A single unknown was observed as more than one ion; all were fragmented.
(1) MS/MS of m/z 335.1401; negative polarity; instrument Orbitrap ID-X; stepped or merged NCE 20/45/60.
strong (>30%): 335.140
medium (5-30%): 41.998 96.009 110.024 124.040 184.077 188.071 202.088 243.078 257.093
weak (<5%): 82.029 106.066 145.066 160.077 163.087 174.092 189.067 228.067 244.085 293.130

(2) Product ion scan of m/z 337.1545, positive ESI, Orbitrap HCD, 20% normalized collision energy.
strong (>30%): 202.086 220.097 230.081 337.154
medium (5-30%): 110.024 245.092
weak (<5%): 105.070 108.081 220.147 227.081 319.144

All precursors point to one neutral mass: 336.1474 from 335.1401 as [M-H]-; 336.1472 from 337.1545 as [M+H]+.
Formula	C20H20N2O3
Fragments	from the [M-H]- precursor, 243.078 C13H11N2O3-; 188.071 C11H10NO2-; 110.024 C5H4NO2-; 96.009 C4H2NO2-; 41.998 CNO-
Smiles	O=C1C2C3C=CC(C4CC34)C2C(=O)N1CC(=O)Nc1cccc(C)c1
